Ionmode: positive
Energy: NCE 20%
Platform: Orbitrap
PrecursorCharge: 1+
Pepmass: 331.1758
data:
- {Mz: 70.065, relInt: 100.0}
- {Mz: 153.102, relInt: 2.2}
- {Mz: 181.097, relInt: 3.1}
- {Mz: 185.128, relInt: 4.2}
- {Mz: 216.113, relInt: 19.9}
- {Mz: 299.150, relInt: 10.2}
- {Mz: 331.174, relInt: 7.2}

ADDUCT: [M+H]+
FORMULA: C17H22N4O3
SMILES: N1(C(=O)NCCCOC)CCCC1c1nc(-c2ccccc2)no1
